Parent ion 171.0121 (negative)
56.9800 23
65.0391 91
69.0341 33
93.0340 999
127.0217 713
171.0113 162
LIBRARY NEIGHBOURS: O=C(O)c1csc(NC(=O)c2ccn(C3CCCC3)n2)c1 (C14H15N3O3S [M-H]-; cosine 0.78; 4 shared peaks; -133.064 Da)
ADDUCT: [M-H]-
CANDIDATE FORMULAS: C7H8O3S (-0.2 ppm), C5H10F2S2 (+1.0 ppm), C5H2F2N4O (-1.7 ppm)
FORMULA: C7H8O3S
FRAGMENTS: 127.0217 C6H7OS-
SMILES: c1(C(O)C(=O)O)ccc(C)s1
INSTRUMENT: Orbitrap ID-X
COLLISION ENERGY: stepped or merged NCE 20/60
